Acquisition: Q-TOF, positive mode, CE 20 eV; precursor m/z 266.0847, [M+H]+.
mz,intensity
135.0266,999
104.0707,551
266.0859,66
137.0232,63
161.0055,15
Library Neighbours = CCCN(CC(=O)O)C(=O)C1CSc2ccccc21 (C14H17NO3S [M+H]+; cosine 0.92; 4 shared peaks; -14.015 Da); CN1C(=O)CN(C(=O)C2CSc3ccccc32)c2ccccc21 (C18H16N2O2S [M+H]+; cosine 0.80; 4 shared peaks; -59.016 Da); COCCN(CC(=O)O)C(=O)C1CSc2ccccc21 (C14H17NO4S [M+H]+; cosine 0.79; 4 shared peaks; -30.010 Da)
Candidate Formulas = C13H15NO3S (+0.6 ppm), C13H13ClFN3 (-2.9 ppm), C5H14ClF2N5O3 (+7.9 ppm), C11H14F3NOS (+9.8 ppm); 22 CHNOPSFCl formulas within 10 ppm
Formula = C13H15NO3S
Fragments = 137.0232 C7H5O3+, 135.0266 C8H7S+, 104.0707 C4H10NO2+
Rdbe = 7
Smiles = CCN(CC(=O)O)C(=O)C1CSc2ccccc21
